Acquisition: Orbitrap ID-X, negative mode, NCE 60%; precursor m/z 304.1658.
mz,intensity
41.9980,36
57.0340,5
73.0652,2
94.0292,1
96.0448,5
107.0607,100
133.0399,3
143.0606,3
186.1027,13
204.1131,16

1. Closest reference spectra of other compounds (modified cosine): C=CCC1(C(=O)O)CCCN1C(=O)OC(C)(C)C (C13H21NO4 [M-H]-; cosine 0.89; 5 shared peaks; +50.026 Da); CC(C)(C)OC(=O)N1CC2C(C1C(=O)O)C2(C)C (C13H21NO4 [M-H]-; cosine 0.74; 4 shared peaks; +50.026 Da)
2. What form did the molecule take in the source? [M-H]-
3. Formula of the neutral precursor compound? C16H23N3O3
4. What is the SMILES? CC(C)(C)OC(=O)N1CCC(C(=O)Nc2ccccc2N)C1
5. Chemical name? tert-butyl 3-[(2-aminophenyl)carbamoyl]pyrrolidine-1-carboxylate
